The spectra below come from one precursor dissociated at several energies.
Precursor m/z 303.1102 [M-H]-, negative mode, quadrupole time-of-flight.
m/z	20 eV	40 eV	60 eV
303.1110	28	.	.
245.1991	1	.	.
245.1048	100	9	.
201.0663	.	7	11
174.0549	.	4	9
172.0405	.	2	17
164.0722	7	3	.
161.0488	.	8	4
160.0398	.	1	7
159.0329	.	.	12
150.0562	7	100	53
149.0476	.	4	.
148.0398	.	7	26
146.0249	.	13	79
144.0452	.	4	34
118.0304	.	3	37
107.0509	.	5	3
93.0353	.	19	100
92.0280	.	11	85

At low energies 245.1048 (C12H13N4O2-) dominates the spectrum; 93.0353 (C6H5O-) does so at high energies.
Label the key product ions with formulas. 245.1048 C12H13N4O2-; 172.0405 C10H6NO2-; 150.0562 C8H8NO2-; 148.0398 C8H6NO2-; 146.0249 C8H4NO2-; 144.0452 C9H6NO-; 118.0304 C7H4NO-; 93.0353 C6H5O-
Determine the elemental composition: C14H16N4O4
Connectivity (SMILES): CN(Cc1cn(C)nn1)C(=O)c1cccc(OCC(=O)O)c1
Identify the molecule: 2-(3-{methyl[(1-methyl-1H-1,2,3-triazol-4-yl)methyl]carbamoyl}phenoxy)acetic acid
